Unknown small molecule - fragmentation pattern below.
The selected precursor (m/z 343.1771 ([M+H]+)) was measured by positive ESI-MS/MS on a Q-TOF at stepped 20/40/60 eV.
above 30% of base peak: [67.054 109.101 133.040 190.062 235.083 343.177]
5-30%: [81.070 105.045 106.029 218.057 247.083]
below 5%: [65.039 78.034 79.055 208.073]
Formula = C18H22N4O3
Smiles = Cn1c(=O)c2ccc(C(=O)NCCC3=CCCCC3)nc2n(C)c1=O
